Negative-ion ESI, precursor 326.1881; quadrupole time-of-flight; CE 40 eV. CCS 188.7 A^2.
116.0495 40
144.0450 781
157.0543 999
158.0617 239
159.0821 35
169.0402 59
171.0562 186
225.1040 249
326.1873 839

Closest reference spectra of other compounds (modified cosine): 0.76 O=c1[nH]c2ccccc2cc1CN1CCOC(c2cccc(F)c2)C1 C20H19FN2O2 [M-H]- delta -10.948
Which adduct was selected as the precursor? [M-H]-
Formula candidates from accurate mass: C19H25N3O2 (+2.1 ppm), C14H26ClN7 (+4.8 ppm), C13H30ClN3O4 (+8.8 ppm), C12H30N3O5P (+9.4 ppm); 27 CHNOPSFCl formulas within 10 ppm
Write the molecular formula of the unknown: C19H25N3O2
Formula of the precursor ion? C19H24N3O2-
Molecular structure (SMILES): CC(C)C(=O)N1CCC(NCc2cc3ccccc3nc2O)CC1
